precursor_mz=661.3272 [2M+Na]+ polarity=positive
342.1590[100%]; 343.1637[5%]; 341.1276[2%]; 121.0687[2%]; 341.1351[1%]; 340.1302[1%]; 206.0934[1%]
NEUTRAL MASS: 319.1696
FORMULA: C17H22FN3O2
FRAGMENTS: 342.1590 C17H22FN3NaO2+
SMILES: c1cc(C(C)n2cc(CC3(O)CCOCC3)nn2)c(C)cc1F
INSTRUMENT: Bruker timsTOF Pro 2
COLLISION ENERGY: stepped 20/40/60 eV
CCS: 250.5
